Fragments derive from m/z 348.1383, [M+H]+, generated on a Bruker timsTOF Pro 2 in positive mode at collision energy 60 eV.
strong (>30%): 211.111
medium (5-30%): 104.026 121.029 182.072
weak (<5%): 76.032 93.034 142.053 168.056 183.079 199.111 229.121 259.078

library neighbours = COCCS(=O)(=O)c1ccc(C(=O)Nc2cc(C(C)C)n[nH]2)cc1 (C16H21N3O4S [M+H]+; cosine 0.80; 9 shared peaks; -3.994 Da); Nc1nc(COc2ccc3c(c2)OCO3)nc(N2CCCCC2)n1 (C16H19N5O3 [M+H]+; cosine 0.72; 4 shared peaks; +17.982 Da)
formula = C17H21N3O3S
smiles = CCCc1cc(NC(=O)c2ccc(S(=O)(=O)C3CCC3)cc2)n[nH]1
